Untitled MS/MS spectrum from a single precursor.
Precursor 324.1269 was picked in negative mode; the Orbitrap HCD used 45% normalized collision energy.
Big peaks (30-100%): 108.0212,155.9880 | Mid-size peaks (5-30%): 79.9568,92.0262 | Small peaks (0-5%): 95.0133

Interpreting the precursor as [M-H]- gives M = 324.1269 + 1.0073, i.e. 325.1342 Da.
Neutral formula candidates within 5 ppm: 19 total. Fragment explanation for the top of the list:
C10H24N5O3PS +1.3 ppm, 100%
C13H21F2NO6 +1.5 ppm, 96%
C16H23NO4S -1.9 ppm, 100%
C9H20FN7O3S +2.9 ppm, 100%
Parsimony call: C16H23NO4S (-1.9 ppm, RDBE 6) beats C10H24N5O3PS, which covers the fragments equally but needs more heteroatom kinds.
With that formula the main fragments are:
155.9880 C6H4O3S-, loss of C10H18NO
92.0262 C6H4O-, loss of C10H18NO3S
79.9568 O3S-, loss of C16H22NO
The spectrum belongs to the C16H23NO4S compound CC1CCC(N(C)C(=O)CS(=O)(=O)c2ccc(O)cc2)CC1.
